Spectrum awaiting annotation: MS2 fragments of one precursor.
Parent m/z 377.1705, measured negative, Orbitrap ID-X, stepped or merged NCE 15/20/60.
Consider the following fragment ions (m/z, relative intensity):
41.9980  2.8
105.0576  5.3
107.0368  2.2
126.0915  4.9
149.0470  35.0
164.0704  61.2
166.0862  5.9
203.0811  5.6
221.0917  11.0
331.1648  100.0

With [M+HCOO]- as the ion type, we get M = 377.1705 - 44.9982 = 332.1723.
Neutral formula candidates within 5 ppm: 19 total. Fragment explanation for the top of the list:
C11H21FN8O3 +0.7 ppm, 55%
C12H25N6O3P -0.8 ppm, 55%
C18H24N2O4 -3.9 ppm, 57%
C14H20N8O2 +4.1 ppm, 57%
Candidates C18H24N2O4 and C14H20N8O2 share identical fragment coverage; final call C18H24N2O4 (-3.9 ppm, RDBE 8).
Here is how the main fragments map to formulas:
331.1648 C18H23N2O4-, loss of formic acid from the adduct (CH2O2)
221.0917 C11H13N2O3-, loss of C8H12O3
203.0811 C11H11N2O2-, loss of C8H14O4
166.0862 C9H12NO2-, loss of C10H13NO4
164.0704 C9H10NO2-, loss of C10H15NO4
Fragment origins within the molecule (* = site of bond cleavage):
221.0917 *NCC(=O)Nc1ccc(C(=O)OC)cc1C
164.0704 *Nc1ccc(C(=O)OC)cc1C
The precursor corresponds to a C18H24N2O4 species with structure COC(=O)c1ccc(NC(=O)CNC(=O)C2CCCCC2)c(C)c1.
